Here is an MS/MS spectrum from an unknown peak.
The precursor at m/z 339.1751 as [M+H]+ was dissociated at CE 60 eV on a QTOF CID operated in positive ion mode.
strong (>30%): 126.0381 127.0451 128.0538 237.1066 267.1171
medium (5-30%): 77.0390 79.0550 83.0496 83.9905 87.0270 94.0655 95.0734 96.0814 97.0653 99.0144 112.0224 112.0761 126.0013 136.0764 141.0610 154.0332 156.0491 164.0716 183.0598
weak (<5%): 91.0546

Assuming [M+H]+, what neutral mass results? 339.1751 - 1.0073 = 338.1678 Da.
Exam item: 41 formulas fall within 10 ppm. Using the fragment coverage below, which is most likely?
C10H26N8OS2 +2.1 ppm, 81%
C17H26N2O3S +4.2 ppm, 100%
C11H27N6O2PS +7.2 ppm, 99%
C10H23FN8O2S +8.7 ppm, 99%
Rather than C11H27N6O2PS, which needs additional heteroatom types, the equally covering C17H26N2O3S is selected (+4.2 ppm, RDBE 6).
Fragment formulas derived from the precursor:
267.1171 C13H19N2O2S+, loss of C4H8O
237.1066 C12H17N2OS+, loss of C5H10O2
128.0538 C6H10NS+, loss of C11H17NO3
127.0451 C6H9NS+, loss of C11H18NO3
126.0381 C6H8NS+, loss of C11H19NO3
Assign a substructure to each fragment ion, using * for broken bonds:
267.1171 *C(O)C1(*)CCN(C(=O)c2cnc(CCC)s2)CC1
237.1066 *C1(*)CCN(C(=O)c2cnc(CCC)s2)CC1
128.0538 *c1cnc(CCC)s1
127.0451 *c1cnc(CCC)s1
Formula C17H26N2O3S - structure CCCc1ncc(C(=O)N2CCC3(CC2)C(O)CC3OCC)s1.
